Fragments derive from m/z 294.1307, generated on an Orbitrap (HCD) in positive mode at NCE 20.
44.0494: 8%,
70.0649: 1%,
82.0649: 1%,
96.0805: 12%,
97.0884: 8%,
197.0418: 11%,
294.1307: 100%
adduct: [M+H]+
neutral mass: 293.1238
formula: C19H19NS
fragments: 197.0418 C13H9S+, 96.0805 C6H10N+, 44.0494 C2H6N+
class: 1-benzothiopyrans
groups: tertiary amine; benzene ring
name: pimethixene
smiles: CN1CCC(=C2c3ccccc3Sc3ccccc32)CC1
